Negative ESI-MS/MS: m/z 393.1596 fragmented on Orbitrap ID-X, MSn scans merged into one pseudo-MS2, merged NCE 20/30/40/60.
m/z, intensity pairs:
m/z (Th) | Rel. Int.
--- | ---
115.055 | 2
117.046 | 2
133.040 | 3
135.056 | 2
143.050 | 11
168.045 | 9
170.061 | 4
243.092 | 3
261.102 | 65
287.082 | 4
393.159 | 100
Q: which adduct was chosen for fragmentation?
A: [M-H]-
Q: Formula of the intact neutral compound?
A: C26H22N2O2
Q: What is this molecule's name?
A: Salermide
Q: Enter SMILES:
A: CC(C(=O)Nc1cccc(N=Cc2c(O)ccc3ccccc23)c1)c1ccccc1
